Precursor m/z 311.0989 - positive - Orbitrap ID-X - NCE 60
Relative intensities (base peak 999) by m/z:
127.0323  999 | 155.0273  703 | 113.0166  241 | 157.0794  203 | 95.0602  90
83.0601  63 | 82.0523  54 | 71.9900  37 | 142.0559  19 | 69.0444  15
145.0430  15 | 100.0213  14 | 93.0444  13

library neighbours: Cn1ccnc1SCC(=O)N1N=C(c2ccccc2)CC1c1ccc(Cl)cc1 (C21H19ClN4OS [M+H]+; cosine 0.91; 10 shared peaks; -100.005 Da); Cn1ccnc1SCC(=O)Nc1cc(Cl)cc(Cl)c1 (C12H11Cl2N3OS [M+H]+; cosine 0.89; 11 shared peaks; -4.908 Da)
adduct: [M+H]+
formula: C13H18N4OS2
smiles: Cn1ccnc1SCC(=O)Nc1nc(C(C)(C)C)cs1
